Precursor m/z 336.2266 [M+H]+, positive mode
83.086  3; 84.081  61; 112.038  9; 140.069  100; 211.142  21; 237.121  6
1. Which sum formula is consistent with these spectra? C16H28F3N3O
2. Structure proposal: CCN(CC1CCN(C(=O)NC2CCCCC2)C1)CC(F)(F)F
3. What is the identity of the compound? N-cyclohexyl-3-{[ethyl(2,2,2-trifluoroethyl)amino]methyl}pyrrolidine-1-carboxamide
4. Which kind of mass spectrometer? Bruker timsTOF Pro 2
5. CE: 40 eV
6. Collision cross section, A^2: 175.7
